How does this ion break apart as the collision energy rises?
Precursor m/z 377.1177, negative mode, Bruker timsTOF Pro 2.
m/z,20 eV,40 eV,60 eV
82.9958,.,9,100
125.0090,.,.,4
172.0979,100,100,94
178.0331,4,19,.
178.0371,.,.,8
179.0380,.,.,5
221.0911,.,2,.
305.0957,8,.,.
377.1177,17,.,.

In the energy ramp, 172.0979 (C8H14NO3-) starts as the base peak and 82.9958 (C4H3S-) ends as it.
Adduct	[M-H]-
Formula	C18H22N2O5S
Smiles	c1ccsc1-c1nc(CC(=O)N(CCC(=O)O)CC2CCCO2)c(C)o1
Name	3-{2-[5-methyl-2-(thiophen-2-yl)-1,3-oxazol-4-yl]-N-[(oxolan-2-yl)methyl]acetamido}propanoic acid
